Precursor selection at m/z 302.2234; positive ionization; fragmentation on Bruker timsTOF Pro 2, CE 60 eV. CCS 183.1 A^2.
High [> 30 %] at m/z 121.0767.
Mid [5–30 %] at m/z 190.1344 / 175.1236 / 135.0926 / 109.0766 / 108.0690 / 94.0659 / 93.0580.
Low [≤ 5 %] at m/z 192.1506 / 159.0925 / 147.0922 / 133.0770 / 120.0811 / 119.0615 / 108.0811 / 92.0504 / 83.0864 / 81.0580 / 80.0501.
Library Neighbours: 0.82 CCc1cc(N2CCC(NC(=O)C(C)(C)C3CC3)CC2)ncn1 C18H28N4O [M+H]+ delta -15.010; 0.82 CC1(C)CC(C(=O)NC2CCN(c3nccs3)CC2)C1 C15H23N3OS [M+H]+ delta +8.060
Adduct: [M+H]+
Neutral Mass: 301.2154
Formula: C18H27N3O
Name: 2-cyclopentyl-N-[1-(2-methylpyridin-4-yl)piperidin-4-yl]acetamide
Smiles: Cc1cc(N2CCC(NC(=O)CC3CCCC3)CC2)ccn1
